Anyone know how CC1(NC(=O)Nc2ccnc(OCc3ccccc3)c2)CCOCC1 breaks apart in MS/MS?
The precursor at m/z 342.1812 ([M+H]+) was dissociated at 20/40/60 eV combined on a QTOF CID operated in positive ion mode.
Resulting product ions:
Major [> 30 %]: 91.055 [C7H7+], 201.103 [C12H13N2O+], 244.109 [C13H14N3O2+]
Moderate [5–30 %]: 123.056 [C6H7N2O+], 227.082 [C13H11N2O2+], 342.182 [C19H24N3O3+]
Minor [≤ 5 %]: 149.035 [C7H5N2O2+]
